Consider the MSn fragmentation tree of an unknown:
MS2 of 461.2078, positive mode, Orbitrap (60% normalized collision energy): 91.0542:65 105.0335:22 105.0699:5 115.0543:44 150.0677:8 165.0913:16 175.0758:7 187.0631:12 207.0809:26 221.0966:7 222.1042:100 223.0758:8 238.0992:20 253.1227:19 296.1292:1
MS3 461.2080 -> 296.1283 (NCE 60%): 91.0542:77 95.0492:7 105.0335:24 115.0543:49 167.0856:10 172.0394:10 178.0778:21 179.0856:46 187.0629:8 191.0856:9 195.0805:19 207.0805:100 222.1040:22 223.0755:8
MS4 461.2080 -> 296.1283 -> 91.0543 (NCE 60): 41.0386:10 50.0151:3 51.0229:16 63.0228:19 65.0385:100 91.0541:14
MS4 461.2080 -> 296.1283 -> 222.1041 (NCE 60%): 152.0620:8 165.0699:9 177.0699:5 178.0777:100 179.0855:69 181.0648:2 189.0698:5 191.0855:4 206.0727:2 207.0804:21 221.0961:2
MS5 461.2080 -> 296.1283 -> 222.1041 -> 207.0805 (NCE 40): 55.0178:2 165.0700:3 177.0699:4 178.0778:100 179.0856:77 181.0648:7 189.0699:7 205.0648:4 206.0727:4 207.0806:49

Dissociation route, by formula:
C27H29N2O5+ -(C9H11NO2)-> C18H18NO3+ -(C11H11NO3)-> C7H7+
C27H29N2O5+ -(C9H11NO2)-> C18H18NO3+ -(C2H4NO2)-> C16H14O+ -(CH3)-> C15H11O+
- Precursor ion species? [M+H]+
- Predicted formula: C27H28N2O5
- Canonical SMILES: COc1cc2c(cc1OC)C(c1ccccc1)N(C(=O)NC(Cc1ccccc1)C(=O)O)CC2
